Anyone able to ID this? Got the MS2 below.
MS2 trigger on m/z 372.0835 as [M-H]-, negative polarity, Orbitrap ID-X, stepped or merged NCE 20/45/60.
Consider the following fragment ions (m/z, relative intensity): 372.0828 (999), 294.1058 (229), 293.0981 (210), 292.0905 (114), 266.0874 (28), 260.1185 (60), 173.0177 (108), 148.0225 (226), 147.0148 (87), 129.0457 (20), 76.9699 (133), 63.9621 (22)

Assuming [M-H]-, subtracting the adduct gives 372.0835 + 1.0073 = 373.0908 Da for the neutral.
Of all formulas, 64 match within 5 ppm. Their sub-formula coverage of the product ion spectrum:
C15H17F2N3O4S 0.0 ppm, 100%
C9H18F2N7O3PS +2.7 ppm, 100%
C18H19N3O2S2 -2.9 ppm, 100%
C9H21FN7O2PS2 -3.2 ppm, 98%
Parsimony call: C18H19N3O2S2 (-2.9 ppm, RDBE 11) beats C15H17F2N3O4S, which covers the fragments equally but needs more heteroatom kinds.
Interpretation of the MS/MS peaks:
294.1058 C17H16N3S-, loss of CH2O2S
293.0981 C17H15N3S-, loss of CH3O2S
292.0905 C17H14N3S-, loss of CH4O2S
173.0177 C9H5N2S-, loss of C9H13NO2S
76.9699 CHO2S-, loss of C17H17N3S
Annotation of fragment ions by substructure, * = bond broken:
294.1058 *Nc1ccc(-c2csc(-c3ccnc(CCC)c3)n2)cc1
293.0981 *Nc1ccc(-c2csc(-c3ccnc(CCC)c3)n2)cc1
292.0905 *Nc1ccc(-c2csc(-c3ccnc(CCC)c3)n2)cc1
76.9699 *S(C)(=O)=O
The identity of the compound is CCCc1cc(-c2nc(-c3ccc(NS(C)(=O)=O)cc3)cs2)ccn1, formula C18H19N3O2S2.
